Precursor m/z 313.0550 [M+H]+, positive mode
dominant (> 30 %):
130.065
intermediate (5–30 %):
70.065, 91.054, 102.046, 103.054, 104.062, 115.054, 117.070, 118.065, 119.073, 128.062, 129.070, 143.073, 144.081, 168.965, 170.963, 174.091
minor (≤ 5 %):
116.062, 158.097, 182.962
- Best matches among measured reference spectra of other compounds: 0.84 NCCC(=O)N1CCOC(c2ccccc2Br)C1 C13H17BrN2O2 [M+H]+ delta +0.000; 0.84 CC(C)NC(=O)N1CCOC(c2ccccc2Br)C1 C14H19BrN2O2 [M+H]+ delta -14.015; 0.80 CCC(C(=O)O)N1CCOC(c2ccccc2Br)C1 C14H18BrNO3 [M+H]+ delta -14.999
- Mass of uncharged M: 312.0473
- Elemental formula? C13H17BrN2O2
- Parent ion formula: C13H18BrN2O2+
- MS2 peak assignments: 168.965 C7H6Br+, 144.081 C10H10N+, 130.065 C9H8N+, 128.062 C10H8+, 104.062 C8H8+, 103.054 C8H7+, 102.046 C8H6+, 91.054 C7H7+
- Chemical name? 2-[2-(2-bromophenyl)morpholin-4-yl]propanamide
- Compound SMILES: C1COC(c2ccccc2Br)CN1C(C)C(N)=O
- MS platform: Bruker timsTOF Pro 2
- Which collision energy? 60 eV
- CCS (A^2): 161.9
